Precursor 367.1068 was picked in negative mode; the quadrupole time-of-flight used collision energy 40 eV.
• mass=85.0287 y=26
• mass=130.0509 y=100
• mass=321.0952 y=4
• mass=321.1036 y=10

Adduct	[M+HCOO]-
Formula	C16H19ClN2O3
Name	N-[2-(6-chloro-1-methyl-1H-indol-3-yl)ethyl]-3-hydroxyoxolane-3-carboxamide
Smiles	Cn1cc(CCNC(=O)C2(O)CCOC2)c2ccc(Cl)cc21
